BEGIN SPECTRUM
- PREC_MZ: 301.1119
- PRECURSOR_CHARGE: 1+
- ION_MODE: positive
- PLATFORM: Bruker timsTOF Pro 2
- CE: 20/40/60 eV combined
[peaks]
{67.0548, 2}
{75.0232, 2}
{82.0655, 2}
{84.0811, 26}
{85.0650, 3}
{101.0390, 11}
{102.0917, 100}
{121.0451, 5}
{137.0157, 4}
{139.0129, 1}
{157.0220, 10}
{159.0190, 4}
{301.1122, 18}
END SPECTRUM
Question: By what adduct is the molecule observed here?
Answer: [M+H]+
Question: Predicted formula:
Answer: C14H18ClFN2O2
Question: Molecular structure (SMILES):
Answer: CC(NC(=O)N1CCCC1CO)c1c(F)cccc1Cl
